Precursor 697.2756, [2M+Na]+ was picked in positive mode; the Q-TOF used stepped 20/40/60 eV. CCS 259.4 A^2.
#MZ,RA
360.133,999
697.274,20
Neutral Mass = 337.1426
Formula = C19H19N3O3
